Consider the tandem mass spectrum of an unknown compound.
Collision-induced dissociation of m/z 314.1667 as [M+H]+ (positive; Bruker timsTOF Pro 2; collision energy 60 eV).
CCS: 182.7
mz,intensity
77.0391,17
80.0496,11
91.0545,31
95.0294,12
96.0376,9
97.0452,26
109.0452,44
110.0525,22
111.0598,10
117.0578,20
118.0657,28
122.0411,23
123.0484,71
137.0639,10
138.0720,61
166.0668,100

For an [M+H]+ ion, the uncharged species has mass 314.1667 - 1.0073 = 313.1594 Da.
Taking C18H20FN3O from the 28 candidates at 10 ppm (+1.2 ppm error, RDBE 10).
What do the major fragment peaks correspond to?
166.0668 C9H9FNO+, loss of C9H12N2
138.0720 C8H9FN+, loss of C10H12N2O
123.0484 C7H6FN+, loss of C11H15N2O
109.0452 C7H6F+, loss of C11H15N3O; fluorobenzyl
91.0545 C7H7+, loss of C11H14FN3O
Likely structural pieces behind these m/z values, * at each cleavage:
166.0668 *C(=O)c1ccc(N(C)C)c(F)c1
138.0720 *c1ccc(N(C)C)c(F)c1
The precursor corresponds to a C18H20FN3O species with structure c1cc(C(=O)N2CCCC2c2ccncc2)cc(F)c1N(C)C.
